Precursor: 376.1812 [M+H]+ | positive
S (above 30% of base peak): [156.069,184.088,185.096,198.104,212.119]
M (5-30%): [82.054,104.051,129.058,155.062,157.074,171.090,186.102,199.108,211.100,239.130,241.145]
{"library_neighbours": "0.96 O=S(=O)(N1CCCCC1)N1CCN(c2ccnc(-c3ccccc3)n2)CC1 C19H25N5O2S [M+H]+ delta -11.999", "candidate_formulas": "C17H30ClN3O2S (-2.1 ppm), C18H25N5O2S (+2.7 ppm), C25H26ClN (-3.9 ppm), C17H29NO6S (+6.3 ppm), C21H27FNO2P (-6.5 ppm); 72 CHNOPSFCl formulas within 10 ppm", "formula": "C18H25N5O2S", "rdbe": "9", "name": "N-methyl-4-(2-phenylpyrimidin-4-yl)-N-(propan-2-yl)piperazine-1-sulfonamide", "smiles": "CC(C)N(C)S(=O)(=O)N1CCN(c2ccnc(-c3ccccc3)n2)CC1", "instrument": "Bruker timsTOF Pro 2", "collision_energy": "60 eV", "ccs": "191.1"}
